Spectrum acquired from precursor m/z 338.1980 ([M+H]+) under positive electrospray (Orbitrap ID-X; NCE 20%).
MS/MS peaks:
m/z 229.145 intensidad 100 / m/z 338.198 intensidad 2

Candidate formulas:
C19H23N5O (+1.4 ppm), C17H28N3O2P (-3.5 ppm), C15H31NO5S (-4.7 ppm); 11 CHNOPSFCl formulas within 5 ppm
Formula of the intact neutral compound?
C19H23N5O
Identify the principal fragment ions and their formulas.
229.145 C13H17N4+
Structure, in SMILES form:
C1CCN(c2nc3cccnc3n2C)CC1COc1cccc(C)n1
